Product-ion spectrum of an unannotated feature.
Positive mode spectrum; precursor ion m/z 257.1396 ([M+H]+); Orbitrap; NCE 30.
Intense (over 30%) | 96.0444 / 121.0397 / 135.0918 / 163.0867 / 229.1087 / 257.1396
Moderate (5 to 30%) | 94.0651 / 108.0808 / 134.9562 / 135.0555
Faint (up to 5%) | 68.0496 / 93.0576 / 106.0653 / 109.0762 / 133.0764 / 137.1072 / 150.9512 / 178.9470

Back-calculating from [M+H]+, 257.1396 - 1.0073 yields a neutral mass of 256.1323 Da.
Mass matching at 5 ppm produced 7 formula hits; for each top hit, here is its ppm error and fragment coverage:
C14H16N4O -0.3 ppm, 96%
C6H18ClFN8 -1.5 ppm, 62%
C14H24S2 +1.5 ppm, 11%
C11H17FN4O2 -4.8 ppm, 85%
Fragment-based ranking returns C14H16N4O; error = -0.3 ppm, RDBE = 9.
Candidate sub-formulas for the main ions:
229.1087 C12H13N4O+, loss of ethylene (C2H4)
163.0867 C9H11N2O+, loss of C5H6N2
135.0918 C8H11N2+, loss of C6H6N2O
135.0555 C7H7N2O+, loss of C7H10N2
121.0397 C6H5N2O+, loss of C8H12N2
109.0762 C6H9N2+, loss of C8H8N2O
Structural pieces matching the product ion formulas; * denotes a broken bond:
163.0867 *C(=O)c1c(C2CCC2)cnn1C
135.0918 *c1c(C2CCC2)cnn1C
121.0397 *C(=O)Nc1ccncc1
These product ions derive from C(=O)(Nc1ccncc1)c1c(C2CCC2)cnn1C, molecular formula C14H16N4O.
